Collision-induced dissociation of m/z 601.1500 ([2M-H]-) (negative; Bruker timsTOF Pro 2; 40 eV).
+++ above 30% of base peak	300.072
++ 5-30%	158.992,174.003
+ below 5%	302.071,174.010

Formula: C13H16FNO4S
Fragments: 300.072 C13H15FNO4S-; 174.003 C6H5FNO2S-
Smiles: O=C(O)C1(NS(=O)(=O)c2cccc(F)c2)CCCCC1
